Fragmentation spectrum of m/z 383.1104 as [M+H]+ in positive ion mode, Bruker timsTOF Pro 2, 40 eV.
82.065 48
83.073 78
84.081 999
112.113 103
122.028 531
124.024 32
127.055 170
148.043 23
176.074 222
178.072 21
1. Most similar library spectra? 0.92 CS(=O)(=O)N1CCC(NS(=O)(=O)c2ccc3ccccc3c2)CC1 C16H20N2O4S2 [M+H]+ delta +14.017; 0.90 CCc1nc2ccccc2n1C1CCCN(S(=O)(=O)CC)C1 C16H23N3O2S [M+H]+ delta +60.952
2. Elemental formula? C17H22N2O4S2
3. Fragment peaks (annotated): 176.074 C7H14NO2S+, 127.055 C10H7+, 122.028 C3H8NO2S+, 84.081 C5H10N+, 83.073 C5H9N+, 82.065 C5H8N+
4. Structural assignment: CCS(=O)(=O)N1CCC(NS(=O)(=O)c2ccc3ccccc3c2)CC1
